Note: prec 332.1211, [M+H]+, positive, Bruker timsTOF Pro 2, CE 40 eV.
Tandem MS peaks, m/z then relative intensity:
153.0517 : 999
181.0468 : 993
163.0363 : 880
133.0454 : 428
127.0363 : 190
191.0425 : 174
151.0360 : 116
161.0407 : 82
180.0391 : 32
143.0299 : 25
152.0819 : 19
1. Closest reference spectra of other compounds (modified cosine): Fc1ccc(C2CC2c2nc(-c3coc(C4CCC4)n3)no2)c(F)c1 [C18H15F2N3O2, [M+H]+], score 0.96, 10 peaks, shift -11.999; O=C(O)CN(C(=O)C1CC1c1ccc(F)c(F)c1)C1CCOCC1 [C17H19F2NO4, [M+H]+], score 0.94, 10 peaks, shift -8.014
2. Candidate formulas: C17H15F2N3O2 (+1.8 ppm), C9H20ClF2N7S (-5.8 ppm), C12H21F3NO4P (-6.7 ppm); 59 CHNOPSFCl formulas within 10 ppm
3. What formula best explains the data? C17H15F2N3O2
4. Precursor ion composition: C17H16F2N3O2+
5. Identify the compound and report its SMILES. CCCc1nc(-c2noc(C3CC3c3ccc(F)cc3F)n2)co1
